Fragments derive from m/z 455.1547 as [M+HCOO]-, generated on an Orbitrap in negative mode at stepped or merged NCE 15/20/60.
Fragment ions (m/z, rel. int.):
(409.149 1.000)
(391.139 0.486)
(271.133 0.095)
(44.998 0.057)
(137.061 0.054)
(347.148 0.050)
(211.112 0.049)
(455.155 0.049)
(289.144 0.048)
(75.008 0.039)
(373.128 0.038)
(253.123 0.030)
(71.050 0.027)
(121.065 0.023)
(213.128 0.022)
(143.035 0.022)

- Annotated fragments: 409.149 C20H25O9-, 391.139 C20H23O8-, 271.133 C17H19O3-
- What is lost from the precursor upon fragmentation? CH2O2 (formic acid from the adduct) to 409.149
- Give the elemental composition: C20H26O9
- Report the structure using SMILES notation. CC1=CC(=O)C(O)C2(C)C1CC1OC(=O)C(O)C3(O)C4(C)OCC13C2C(O)C4O
- Identify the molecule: Bruceine D
